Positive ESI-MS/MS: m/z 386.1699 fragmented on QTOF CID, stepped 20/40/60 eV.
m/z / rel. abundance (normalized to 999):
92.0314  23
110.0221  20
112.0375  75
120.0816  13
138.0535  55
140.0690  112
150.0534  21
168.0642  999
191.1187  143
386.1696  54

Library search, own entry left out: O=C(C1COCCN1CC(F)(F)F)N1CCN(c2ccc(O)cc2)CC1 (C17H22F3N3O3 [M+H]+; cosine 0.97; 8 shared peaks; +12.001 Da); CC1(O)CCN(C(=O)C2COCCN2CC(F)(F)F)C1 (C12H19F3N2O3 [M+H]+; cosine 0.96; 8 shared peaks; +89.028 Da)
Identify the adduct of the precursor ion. [M+H]+
What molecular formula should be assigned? C18H22F3N3O3
Can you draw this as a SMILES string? Cc1ccc(N2CCN(C(=O)C3COCCN3CC(F)(F)F)CC2=O)cc1
